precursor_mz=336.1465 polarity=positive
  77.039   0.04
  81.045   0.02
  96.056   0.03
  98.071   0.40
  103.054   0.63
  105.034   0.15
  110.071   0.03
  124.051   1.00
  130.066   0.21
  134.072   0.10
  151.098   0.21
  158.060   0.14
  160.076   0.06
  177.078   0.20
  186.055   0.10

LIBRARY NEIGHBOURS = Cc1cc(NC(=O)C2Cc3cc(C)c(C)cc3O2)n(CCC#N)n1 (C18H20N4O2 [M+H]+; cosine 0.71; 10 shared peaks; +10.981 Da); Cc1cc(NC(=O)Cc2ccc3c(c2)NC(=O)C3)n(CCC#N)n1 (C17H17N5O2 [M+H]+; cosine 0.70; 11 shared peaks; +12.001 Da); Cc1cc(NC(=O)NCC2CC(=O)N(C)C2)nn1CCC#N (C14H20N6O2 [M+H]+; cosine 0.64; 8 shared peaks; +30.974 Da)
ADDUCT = [M+H]+
CANDIDATE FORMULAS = C18H17N5O2 (+3.0 ppm), C13H23FN3O4P (-5.4 ppm), C15H21N5O2S (-7.1 ppm); 47 CHNOPSFCl formulas within 10 ppm
FORMULA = C18H17N5O2
PRECURSOR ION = C18H18N5O2+
FRAGMENTS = 186.055 C11H8NO2+, 177.078 C8H9N4O+, 158.060 C10H8NO+, 151.098 C7H11N4+, 134.072 C7H8N3+, 130.066 C9H8N+, 124.051 C5H6N3O+, 98.071 C4H8N3+
NAME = N-[1-(2-cyanoethyl)-3-methyl-1H-pyrazol-5-yl]-2-(2-phenyl-1,3-oxazol-4-yl)acetamide
SMILES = Cc1cc(NC(=O)Cc2coc(-c3ccccc3)n2)n(CCC#N)n1
INSTRUMENT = Bruker timsTOF Pro 2
COLLISION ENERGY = 40 eV
CCS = 179.6
